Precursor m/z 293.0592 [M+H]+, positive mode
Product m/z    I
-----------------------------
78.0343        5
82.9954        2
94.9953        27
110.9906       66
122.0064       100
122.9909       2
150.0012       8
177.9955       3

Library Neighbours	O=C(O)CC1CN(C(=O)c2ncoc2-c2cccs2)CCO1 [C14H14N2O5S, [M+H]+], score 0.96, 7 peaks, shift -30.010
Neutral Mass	292.0518
Candidate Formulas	C13H12N2O4S (+0.5 ppm), C16H9ClN4 (+1.2 ppm), C16H8F4O (+2.7 ppm), C9H18ClFO5S (-9.7 ppm); 64 CHNOPSFCl formulas within 10 ppm
Formula	C13H12N2O4S
Groups	carboxylic acid, amide, pyrrolidine, thiophene
Smiles	O=C(O)C1CCCN1C(=O)c1ncoc1-c1cccs1
Instrument	Bruker timsTOF Pro 2
Collision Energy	60 eV
Ccs	158.2
